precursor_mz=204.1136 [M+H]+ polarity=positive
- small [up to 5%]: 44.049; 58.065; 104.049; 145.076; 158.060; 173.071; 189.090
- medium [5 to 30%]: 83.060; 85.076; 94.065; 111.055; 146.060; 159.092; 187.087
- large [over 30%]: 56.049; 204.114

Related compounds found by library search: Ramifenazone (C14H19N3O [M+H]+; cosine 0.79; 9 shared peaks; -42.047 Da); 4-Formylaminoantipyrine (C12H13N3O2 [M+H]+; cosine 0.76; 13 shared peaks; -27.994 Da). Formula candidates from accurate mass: C11H13N3O (+2.3 ppm), C8H14FN3O2 (-3.4 ppm). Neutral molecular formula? C11H13N3O. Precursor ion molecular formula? C11H14N3O+. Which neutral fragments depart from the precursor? H3N (ammonia) to 187.087. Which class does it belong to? Organoheterocyclic compounds > Azoles > Pyrazoles. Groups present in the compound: benzene ring; pyrazole. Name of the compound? 4-Aminoantipyrine. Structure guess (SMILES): Cc1c(N)c(=O)n(-c2ccccc2)n1C. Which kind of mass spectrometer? Orbitrap ID-X. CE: NCE 20.
